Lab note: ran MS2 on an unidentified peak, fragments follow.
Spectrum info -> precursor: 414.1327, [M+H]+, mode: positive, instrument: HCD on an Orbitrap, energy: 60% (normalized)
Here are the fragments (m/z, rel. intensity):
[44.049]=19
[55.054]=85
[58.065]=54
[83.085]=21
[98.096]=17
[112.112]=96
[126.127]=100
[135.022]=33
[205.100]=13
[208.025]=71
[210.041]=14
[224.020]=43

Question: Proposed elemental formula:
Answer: C18H27N3O2S3
Question: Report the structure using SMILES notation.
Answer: CC(C)c1csc(-c2ccc(S(=O)(=O)NCCN3CCCCC3C)s2)n1
Question: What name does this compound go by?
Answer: N-[2-(2-METHYLPIPERIDIN-1-YL)ETHYL]-5-[4-(PROPAN-2-YL)-1,3-THIAZOL-2-YL]THIOPHENE-2-SULFONAMIDE
